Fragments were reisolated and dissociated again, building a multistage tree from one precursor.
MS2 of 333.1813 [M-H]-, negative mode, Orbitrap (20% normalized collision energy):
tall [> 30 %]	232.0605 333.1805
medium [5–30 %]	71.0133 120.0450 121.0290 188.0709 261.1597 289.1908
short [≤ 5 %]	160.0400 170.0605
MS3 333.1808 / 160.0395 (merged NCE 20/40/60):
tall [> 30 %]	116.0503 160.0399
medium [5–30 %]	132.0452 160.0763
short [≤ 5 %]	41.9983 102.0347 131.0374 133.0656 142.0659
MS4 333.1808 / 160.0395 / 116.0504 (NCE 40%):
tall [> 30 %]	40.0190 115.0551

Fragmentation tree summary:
C18H25N2O4-, minus C9H19NO2 gives C9H6NO2-, minus CO2 gives C8H6N-
Suggest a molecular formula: C18H26N2O4
Canonical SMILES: CCCN(CCC)C(=O)C(CCC(=O)O)NC(=O)c1ccccc1
Structure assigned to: proglumide
